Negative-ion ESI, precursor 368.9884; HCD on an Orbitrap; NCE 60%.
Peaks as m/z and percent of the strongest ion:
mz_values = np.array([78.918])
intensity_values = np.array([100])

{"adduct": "[M-H]-", "formula": "C17H11BrN2O3", "groups": "carboxylic acid, amide, benzene ring, pyridine, aryl bromide", "name": "2-[(5-bromoquinolin-8-yl)carbamoyl]benzoic acid", "smiles": "O=C(O)c1ccccc1C(=O)Nc1ccc(Br)c2cccnc12"}
